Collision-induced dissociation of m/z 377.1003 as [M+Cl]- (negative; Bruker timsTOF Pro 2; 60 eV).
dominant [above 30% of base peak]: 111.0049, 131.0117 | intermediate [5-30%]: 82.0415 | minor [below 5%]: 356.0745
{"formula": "C15H17F3N4O2", "precursor_ion": "C15H17ClF3N4O2-", "fragments": "131.0117 C6H2F3-, 111.0049 C6HF2-, 82.0415 C3H4N3-", "groups": "alcohol, urea, benzene ring, pyrazole, aryl fluoride", "smiles": "CC(C)n1nccc1NC(=O)NC(CO)c1cc(F)c(F)c(F)c1"}
